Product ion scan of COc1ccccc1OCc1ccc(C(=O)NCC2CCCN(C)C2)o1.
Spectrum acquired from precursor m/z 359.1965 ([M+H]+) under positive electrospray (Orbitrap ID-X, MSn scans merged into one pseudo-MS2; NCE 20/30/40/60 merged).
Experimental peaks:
strong (>30%): 236.1520 [C13H20N2O2+] 112.1120 [C7H14N+]
medium (5-30%): 98.0964 [C6H12N+] 70.0650 [C4H8N+] 58.0651 [C3H8N+] 52.0307 [C4H4+] 84.0807 [C5H10N+] 97.0885 [C6H11N+] 108.0205 [C6H4O2+] 110.0963 [C7H12N+] 96.0807 [C6H10N+] 80.0256 [C5H4O+]
